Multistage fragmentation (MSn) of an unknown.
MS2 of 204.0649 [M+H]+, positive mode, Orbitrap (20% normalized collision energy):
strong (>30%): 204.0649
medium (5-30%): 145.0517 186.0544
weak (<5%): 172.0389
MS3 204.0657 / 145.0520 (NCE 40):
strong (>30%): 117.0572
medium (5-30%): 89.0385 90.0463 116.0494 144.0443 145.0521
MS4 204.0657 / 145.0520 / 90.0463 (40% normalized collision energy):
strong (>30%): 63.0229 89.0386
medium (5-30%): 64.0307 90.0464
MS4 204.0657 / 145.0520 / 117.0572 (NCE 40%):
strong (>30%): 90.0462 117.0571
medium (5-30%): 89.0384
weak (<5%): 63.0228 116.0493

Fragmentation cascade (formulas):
C11H10NO3+, minus C2H3O2 gives C9H7NO+, minus C2HNO gives C7H6+
C11H10NO3+, minus C2H3O2 gives C9H7NO+, minus CO gives C8H7N+
Formula: C11H9NO3
Smiles: Cn1cc(C(=O)O)c2ccccc2c1=O
